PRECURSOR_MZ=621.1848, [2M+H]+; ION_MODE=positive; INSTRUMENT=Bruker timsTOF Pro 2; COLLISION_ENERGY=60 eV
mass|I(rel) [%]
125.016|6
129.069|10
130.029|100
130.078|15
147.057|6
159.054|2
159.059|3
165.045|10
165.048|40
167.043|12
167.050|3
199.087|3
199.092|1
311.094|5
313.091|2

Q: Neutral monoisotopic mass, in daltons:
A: 310.0873
Q: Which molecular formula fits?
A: C18H15ClN2O
Q: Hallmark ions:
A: 125.016 = chlorobenzyl
Q: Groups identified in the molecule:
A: amide; nitrile; benzene ring; pyrrolidine; aryl chloride
Q: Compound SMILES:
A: N#Cc1cccc(C(=O)N2CCCC2c2ccc(Cl)cc2)c1
